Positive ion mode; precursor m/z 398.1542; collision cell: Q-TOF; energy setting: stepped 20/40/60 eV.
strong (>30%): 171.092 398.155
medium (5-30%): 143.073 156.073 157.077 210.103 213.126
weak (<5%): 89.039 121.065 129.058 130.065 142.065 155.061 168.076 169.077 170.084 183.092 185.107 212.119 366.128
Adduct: [M+H]+
Formula: C21H23N3O3S
Groups: methoxy, aniline nitrogen, sulfonamide, benzene ring, pyridine, piperazine
Smiles: c1ncc(N2CCN(S(=O)(=O)c3cccc(COC)c3)CC2)c2ccccc12
